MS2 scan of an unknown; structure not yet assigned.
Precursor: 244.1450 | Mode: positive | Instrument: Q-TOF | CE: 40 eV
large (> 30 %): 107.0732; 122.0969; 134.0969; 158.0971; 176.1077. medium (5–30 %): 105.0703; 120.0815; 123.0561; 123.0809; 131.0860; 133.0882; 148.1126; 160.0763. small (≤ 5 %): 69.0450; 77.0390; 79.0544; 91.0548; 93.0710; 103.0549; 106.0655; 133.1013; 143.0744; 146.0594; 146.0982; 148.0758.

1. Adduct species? [M+H]+
2. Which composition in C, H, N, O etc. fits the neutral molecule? C14H17N3O
3. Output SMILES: Cc1ccc(NC(=O)CCn2cccn2)cc1C
